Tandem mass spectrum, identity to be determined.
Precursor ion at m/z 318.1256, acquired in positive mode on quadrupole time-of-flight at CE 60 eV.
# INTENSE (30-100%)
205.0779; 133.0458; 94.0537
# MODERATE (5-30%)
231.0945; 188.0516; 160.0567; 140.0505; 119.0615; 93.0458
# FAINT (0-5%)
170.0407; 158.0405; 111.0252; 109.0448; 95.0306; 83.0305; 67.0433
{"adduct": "[M+H]+", "formula": "C16H16FN3O3", "smiles": "CC(=O)NC(C)C(=O)Nc1ccc(Oc2ccc(F)cc2)cn1"}
